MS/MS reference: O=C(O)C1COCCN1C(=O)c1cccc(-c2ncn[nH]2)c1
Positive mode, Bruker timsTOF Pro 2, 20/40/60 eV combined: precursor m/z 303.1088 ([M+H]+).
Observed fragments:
172.051 [100.0](C9H6N3O+) 144.056 [64.6](C8H6N3+) 117.045 [21.0] 90.034 [13.2](C6H4N+) 303.109 [8.1](C14H15N4O4+) 190.061 [6.7] 257.104 [5.6](C13H13N4O2+) 86.061 [3.3](C4H8NO+) 102.034 [3.0](C7H4N+)
